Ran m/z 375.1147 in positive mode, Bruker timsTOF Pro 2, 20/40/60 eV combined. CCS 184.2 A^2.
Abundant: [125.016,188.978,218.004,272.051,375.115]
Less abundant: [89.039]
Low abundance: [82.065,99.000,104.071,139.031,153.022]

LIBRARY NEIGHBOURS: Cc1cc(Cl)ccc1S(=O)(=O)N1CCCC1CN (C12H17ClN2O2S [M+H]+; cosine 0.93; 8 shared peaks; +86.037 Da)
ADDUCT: [M+H]+
FORMULA: C16H23ClN2O4S
FRAGMENTS: 272.051 C12H15ClNO2S+; 218.004 C8H9ClNO2S+; 125.016 C7H6Cl+
DIAGNOSTIC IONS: 125.016 = chlorobenzyl
RDBE: 6
GROUPS: carboxylic acid; tertiary amine; sulfonamide; benzene ring; piperidine; aryl chloride
SMILES: CCN(CC(=O)O)C1CCN(S(=O)(=O)c2cccc(Cl)c2C)CC1
